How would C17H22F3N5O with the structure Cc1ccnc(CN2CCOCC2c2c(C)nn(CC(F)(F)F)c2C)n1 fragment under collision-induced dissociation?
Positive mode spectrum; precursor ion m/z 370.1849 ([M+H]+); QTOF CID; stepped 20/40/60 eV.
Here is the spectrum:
mz:370.1857; height:100 / mz:150.1034; height:48 / mz:108.0686; height:35 / mz:205.0955; height:20 / mz:192.1141; height:19 / mz:232.1065; height:19 / mz:95.0606; height:15 / mz:263.1243; height:13 / mz:122.0750; height:11 / mz:133.0768; height:10 / mz:94.0541; height:9 / mz:221.0907; height:8 / mz:121.0773; height:7 / mz:191.0799; height:7 / mz:123.0920; height:6 / mz:107.0608; height:5 / mz:124.0372; height:4 / mz:245.1141; height:4 / mz:135.0923; height:3 / mz:80.0496; height:3
